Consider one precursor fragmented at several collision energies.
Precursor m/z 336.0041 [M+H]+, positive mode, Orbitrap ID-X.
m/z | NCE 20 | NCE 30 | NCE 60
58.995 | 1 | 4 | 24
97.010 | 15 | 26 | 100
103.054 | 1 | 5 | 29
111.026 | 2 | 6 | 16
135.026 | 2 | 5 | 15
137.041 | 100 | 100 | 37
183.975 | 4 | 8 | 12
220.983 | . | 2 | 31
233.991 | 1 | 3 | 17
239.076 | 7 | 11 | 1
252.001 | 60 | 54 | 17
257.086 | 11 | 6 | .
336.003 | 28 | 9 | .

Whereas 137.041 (C8H9S+) is the most intense fragment under gentle conditions, 97.010 (C5H5S+) prevails under harsh ones.
Exercise: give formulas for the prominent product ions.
257.086 C15H15NOS+; 252.001 C11H11BrNO+; 239.076 C15H13NS+; 233.991 C11H9BrN+; 220.983 C10H8BrN+; 183.975 C7H7BrN+; 137.041 C8H9S+; 135.026 C8H7S+
Top-ranked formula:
C15H14BrNOS
Predicted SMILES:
Brc1ccc2c(c1)C1OCCC1C(c1cccs1)N2
